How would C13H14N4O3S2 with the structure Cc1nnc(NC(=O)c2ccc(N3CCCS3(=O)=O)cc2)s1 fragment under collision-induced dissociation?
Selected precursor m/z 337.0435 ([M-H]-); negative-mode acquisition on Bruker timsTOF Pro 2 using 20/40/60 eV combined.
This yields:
Dominant (>30%): 337.0436 [C13H13N4O3S2-] / 245.0504 [C11H9N4OS-] / 172.0520
Intermediate (5-30%): 264.0449
Minor (<5%): 273.0808 [C13H13N4OS-]
